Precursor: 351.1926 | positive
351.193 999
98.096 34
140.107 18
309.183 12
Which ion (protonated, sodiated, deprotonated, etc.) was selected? [M+H]+. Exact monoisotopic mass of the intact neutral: 350.1855. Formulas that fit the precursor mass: C19H22N6O (-0.5 ppm), C18H32ClFOS (+1.9 ppm), C8H25ClF2N10O (-4.6 ppm); 21 CHNOPSFCl formulas within 5 ppm. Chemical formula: C19H22N6O. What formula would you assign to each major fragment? 98.096 C6H12N+. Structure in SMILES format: CC(=O)N1CCC(CNc2ncnc3c2ncn3-c2ccccc2)CC1. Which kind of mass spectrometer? Orbitrap ID-X. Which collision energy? NCE 20%.
